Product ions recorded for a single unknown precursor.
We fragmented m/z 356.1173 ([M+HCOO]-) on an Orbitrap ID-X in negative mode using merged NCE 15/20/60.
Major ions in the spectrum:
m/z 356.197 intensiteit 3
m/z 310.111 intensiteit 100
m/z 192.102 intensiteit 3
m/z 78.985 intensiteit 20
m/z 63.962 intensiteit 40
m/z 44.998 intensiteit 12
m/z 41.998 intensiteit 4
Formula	C15H21NO4S
Smiles	CCCCOc1ccc(C(=O)NC2CCS(=O)(=O)C2)cc1
